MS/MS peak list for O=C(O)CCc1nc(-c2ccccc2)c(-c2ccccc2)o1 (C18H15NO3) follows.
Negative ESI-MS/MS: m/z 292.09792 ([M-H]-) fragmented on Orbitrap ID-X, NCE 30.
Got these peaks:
mz=142.06572 | y=12 / mz=145.06525 | y=13 / mz=220.07603 | y=100 / mz=230.09670 | y=4 / mz=248.10709 | y=15 / mz=292.09711 | y=6
